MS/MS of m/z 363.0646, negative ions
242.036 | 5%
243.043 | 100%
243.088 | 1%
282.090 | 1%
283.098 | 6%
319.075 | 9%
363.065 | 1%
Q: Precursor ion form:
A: [M-H]-
Q: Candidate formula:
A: C19H13ClN4O2
Q: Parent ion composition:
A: C19H12ClN4O2-
Q: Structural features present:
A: carboxylic acid; aniline nitrogen; benzene ring; imidazole; aryl chloride
Q: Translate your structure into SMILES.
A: O=C(O)c1cccc(Nc2c(-c3cccc(Cl)c3)nc3cnccn23)c1
Q: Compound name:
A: 3-{[2-(3-chlorophenyl)imidazo[1,2-a]pyrazin-3-yl]amino}benzoic acid
Q: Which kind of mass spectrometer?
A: Orbitrap ID-X
Q: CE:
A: NCE 45
